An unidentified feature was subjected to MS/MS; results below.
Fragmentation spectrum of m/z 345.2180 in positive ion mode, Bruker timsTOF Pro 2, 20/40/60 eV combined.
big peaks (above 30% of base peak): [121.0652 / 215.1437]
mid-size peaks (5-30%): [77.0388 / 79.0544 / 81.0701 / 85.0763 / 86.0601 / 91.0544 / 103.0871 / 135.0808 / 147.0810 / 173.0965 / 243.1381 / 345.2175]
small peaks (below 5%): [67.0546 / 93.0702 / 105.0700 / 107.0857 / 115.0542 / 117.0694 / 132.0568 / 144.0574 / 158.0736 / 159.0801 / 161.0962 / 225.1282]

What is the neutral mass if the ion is [M+H]+? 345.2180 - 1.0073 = 344.2107 Da.
Filtering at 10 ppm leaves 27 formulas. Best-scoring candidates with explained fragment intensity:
C20H28N2O3 +2.1 ppm, 100%
C14H29N6O2P +5.1 ppm, 96%
C16H24N8O +9.9 ppm, 100%
Coverage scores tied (C20H28N2O3, C16H24N8O); formula set to C20H28N2O3 (+2.1 ppm, RDBE 8).
Fragments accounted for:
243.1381 C16H19O2+, loss of C4H10N2O
215.1437 C15H19O+, loss of C5H10N2O2
147.0810 C10H11O+, loss of C10H18N2O2
121.0652 C8H9O+, loss of C12H20N2O2
91.0544 C7H7+, loss of C13H22N2O3; benzyl/tropylium
Fragments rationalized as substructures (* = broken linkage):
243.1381 *C(=O)C1(Cc2cccc(OC)c2)CC2CCC1C2
215.1437 *C1(Cc2cccc(OC)c2)CC2CCC1C2
121.0652 *Cc1cccc(OC)c1
91.0544 *Cc1cccc(*)c1
Result: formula C20H28N2O3, SMILES COc1cccc(CC2(C(=O)NCCCC(N)=O)CC3CCC2C3)c1
